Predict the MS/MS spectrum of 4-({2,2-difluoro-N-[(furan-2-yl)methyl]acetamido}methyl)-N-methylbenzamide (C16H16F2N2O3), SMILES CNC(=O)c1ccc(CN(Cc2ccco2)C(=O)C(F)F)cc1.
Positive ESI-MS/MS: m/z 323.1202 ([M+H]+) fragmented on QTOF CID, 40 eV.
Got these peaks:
> 30 %:
81.0342 120.0814
5–30 %:
148.0765 191.0820 [C10H11N2O2+] 183.0497 [C9H7F2NO+]
≤ 5 %:
160.0397
Ion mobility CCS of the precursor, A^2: 176.0
